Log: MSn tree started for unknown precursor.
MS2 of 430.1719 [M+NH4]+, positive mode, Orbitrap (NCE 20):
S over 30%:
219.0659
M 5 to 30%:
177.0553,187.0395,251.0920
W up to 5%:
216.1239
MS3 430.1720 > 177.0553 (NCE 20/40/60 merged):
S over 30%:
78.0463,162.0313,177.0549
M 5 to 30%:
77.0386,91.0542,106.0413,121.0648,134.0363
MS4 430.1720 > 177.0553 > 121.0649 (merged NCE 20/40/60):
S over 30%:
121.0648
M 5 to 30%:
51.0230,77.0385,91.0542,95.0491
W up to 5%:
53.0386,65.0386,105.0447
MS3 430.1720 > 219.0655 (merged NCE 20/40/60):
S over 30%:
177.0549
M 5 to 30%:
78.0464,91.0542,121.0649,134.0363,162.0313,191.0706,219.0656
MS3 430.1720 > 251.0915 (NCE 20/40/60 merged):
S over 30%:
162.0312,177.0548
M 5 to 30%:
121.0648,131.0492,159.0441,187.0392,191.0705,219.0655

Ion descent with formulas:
C19H28NO10+ -(C9H19NO7)-> C10H9O3+ -(C2O2)-> C8H9O+
C19H28NO10+ -(C7H17NO6)-> C12H11O4+
C19H28NO10+ -(C6H13NO5)-> C13H15O5+
Formula: C19H24O10
Smiles: COC(=O)CCc1cc2ccoc2c(OC)c1OC1OC(CO)C(O)C(O)C1O
Name: Cnidioside B methyl ester
